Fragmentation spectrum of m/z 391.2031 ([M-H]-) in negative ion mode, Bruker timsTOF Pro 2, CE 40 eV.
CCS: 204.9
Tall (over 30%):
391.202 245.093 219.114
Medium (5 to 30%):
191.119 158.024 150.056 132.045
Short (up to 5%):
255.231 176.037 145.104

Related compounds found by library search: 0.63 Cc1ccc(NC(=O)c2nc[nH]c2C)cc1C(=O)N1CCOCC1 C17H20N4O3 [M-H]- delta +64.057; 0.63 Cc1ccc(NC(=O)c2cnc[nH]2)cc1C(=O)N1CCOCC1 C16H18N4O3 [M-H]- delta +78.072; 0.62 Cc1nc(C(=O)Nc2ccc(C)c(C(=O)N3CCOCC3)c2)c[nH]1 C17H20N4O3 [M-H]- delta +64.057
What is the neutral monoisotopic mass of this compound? 392.2100
Formula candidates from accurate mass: C24H28N2O3 (+1.0 ppm), C19H37ClN2S2 (+4.4 ppm), C11H28ClF3N10 (-9.0 ppm); 63 CHNOPSFCl formulas within 10 ppm
Best-fit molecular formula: C24H28N2O3
What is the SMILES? CC1(C(=O)Nc2ccc(CC(=O)N3CCOCC3)cc2)CCCc2ccccc21
